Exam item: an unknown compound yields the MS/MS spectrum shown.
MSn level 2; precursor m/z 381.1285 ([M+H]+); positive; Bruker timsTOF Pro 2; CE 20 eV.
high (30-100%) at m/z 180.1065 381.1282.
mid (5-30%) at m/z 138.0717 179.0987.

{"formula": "C18H21FN2O4S", "smiles": "COc1ccc(OC)c(S(=O)(=O)N2CCN(c3ccc(F)cc3)CC2)c1"}
